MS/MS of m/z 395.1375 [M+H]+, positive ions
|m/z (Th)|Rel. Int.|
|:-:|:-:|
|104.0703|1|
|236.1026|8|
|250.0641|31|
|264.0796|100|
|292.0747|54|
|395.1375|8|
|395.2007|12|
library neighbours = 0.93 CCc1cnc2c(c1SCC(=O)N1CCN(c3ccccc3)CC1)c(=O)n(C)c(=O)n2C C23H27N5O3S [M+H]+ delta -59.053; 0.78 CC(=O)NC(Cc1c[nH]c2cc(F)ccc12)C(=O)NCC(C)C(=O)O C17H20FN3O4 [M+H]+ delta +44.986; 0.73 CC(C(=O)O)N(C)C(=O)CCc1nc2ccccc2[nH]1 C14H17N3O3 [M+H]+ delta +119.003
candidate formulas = C10H25ClFN6O5P (+1.4 ppm), C15H30ClF2O3PS (-1.9 ppm), C17H22N4O5S (-2.2 ppm), C22H28Cl2S (+3.4 ppm); 76 CHNOPSFCl formulas within 5 ppm
formula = C17H22N4O5S
fragments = 292.0747 C13H14N3O3S+, 264.0796 C12H14N3O2S+, 250.0641 C11H12N3O2S+
smiles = CCOC(=O)CNC(=O)CSc1c(CC)cnc2c1c(=O)n(C)c(=O)n2C
instrument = Orbitrap ID-X
collision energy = NCE 20
